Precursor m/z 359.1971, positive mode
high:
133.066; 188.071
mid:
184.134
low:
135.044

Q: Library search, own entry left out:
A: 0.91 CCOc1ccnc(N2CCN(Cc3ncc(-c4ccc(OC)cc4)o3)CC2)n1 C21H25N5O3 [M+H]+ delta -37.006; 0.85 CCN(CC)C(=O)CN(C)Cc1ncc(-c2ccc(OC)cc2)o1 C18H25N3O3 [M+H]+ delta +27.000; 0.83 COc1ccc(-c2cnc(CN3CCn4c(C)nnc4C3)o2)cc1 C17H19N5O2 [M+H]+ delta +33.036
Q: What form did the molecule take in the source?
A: [M+H]+
Q: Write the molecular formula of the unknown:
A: C20H26N2O4
Q: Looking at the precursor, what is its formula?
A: C20H27N2O4+
Q: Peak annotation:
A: 188.071 C11H10NO2+; 184.134 C10H18NO2+
Q: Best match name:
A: 11-{[5-(4-methoxyphenyl)-1,3-oxazol-2-yl]methyl}-3,8-dioxa-11-azaspiro[5.6]dodecane
Q: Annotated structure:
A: COc1ccc(-c2cnc(CN3CCOCC4(CCOCC4)C3)o2)cc1
Q: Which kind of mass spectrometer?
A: Bruker timsTOF Pro 2
Q: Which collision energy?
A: 40 eV
Q: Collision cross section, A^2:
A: 192.0
